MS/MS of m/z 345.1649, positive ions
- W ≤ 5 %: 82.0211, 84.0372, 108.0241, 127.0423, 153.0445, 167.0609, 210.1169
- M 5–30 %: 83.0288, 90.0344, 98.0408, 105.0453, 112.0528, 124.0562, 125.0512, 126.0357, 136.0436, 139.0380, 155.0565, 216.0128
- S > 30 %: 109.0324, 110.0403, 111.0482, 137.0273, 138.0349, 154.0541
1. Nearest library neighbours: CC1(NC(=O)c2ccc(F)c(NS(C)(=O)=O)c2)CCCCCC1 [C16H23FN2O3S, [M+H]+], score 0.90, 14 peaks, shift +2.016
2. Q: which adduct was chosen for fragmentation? [M+H]+
3. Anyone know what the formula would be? C16H25FN2O3S
4. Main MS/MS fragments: 216.0128 C8H7FNO3S+; 138.0349 C7H5FNO+; 110.0403 C6H5FN+; 108.0241 C6H3FN+
5. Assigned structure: N(c1cc(C(=O)N(CC(C)C)CC(C)C)ccc1F)S(C)(=O)=O
6. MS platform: Bruker timsTOF Pro 2
7. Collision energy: 60 eV
8. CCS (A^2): 181.1
